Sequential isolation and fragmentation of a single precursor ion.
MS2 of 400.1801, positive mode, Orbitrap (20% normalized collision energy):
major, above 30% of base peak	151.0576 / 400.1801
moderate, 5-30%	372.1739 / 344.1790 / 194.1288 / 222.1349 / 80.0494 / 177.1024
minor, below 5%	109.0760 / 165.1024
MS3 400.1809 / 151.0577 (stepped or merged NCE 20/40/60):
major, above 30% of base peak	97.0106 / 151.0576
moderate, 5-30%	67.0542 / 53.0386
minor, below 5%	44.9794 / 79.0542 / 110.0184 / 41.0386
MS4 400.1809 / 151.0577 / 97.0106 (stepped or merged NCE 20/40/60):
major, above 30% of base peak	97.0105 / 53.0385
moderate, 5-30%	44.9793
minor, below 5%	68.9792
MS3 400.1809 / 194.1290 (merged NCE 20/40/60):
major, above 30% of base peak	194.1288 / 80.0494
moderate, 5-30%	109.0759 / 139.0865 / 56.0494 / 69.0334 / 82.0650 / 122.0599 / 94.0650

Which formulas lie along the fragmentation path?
C20H26N5O2S+, minus C11H15N5O2 gives C9H11S+, minus C4H6 gives C5H5S+
{"adduct": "[M+H]+", "formula": "C20H25N5O2S", "smiles": "O=C1CCCN1Cc1cn(C2CN(C(=O)C3(c4cccs4)CCCC3)C2)nn1"}
